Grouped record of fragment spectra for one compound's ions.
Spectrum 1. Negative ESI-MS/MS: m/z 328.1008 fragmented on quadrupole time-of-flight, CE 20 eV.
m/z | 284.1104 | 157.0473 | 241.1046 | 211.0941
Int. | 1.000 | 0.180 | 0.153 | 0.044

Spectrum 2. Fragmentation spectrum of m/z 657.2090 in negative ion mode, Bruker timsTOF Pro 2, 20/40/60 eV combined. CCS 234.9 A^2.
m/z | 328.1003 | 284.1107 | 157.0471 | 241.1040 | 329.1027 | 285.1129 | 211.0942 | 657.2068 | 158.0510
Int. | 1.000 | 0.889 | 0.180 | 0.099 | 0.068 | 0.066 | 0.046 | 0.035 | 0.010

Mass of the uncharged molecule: 329.1081 from 328.1008 as [M-H]-; 329.1081 from 657.2090 as [2M-H]-.
Which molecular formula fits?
C15H17F2NO5
Which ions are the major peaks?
from the [2M-H]- precursor, 328.1003 C15H16F2NO5-; 284.1107 C14H16F2NO3-; 211.0942 C12H13F2O-; 157.0471 C8H7F2O-
Report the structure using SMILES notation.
O=C(O)CC(=O)NC1(c2ccc(OC(F)F)cc2)CCOCC1
Putative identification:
2-({4-[4-(difluoromethoxy)phenyl]oxan-4-yl}carbamoyl)acetic acid
